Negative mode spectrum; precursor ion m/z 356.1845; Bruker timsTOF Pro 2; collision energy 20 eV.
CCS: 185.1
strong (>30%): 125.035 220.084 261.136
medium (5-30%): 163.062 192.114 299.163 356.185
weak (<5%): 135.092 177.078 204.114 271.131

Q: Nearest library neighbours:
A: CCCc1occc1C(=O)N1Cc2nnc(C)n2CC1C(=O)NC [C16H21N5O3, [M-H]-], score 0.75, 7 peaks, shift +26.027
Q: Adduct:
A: [M-H]-
Q: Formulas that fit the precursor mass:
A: C17H23N7O2 (+1.3 ppm), C12H26F3N7S (-1.3 ppm), C18H28FNO5 (-9.4 ppm); 44 CHNOPSFCl formulas within 10 ppm
Q: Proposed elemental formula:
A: C17H23N7O2
Q: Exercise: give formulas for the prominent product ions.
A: 299.163 C15H19N6O-; 261.136 C13H17N4O2-; 220.084 C9H10N5O2-; 163.062 C7H7N4O-; 125.035 C5H5N2O2-
Q: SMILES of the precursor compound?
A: CNC(=O)C1Cn2c(C)nnc2CN1C(=O)c1ccnn1C1CCCC1
